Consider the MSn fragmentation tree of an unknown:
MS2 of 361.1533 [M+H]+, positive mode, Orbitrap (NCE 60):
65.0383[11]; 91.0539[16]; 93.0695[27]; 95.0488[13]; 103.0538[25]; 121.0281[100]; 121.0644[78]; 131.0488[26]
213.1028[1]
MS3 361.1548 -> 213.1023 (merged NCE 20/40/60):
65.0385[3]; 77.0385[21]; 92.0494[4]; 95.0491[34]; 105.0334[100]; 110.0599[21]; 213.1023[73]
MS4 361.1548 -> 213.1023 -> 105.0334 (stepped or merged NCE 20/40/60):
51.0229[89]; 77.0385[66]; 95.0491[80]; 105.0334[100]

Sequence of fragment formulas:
C22H21N2O3+ -(C9H8O2)-> C13H13N2O+ -(C6H8N2)-> C7H5O+
Q: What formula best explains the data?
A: C22H20N2O3
Q: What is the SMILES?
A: CCOc1ccccc1C(=O)Nc1cccc(NC(=O)c2ccccc2)c1
